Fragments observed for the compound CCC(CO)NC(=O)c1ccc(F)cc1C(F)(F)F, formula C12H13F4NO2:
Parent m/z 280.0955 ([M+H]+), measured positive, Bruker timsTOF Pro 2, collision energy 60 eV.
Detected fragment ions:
• [100.0187, 2%]
• [113.0204, 9%]
• [120.0250, 4%]
• [143.0108, 9%]
• [148.0198, 4%]
• [148.0310, 3%]
• [163.0171, 100%]
• [191.0122, 6%]
Ion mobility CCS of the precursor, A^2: 151.8
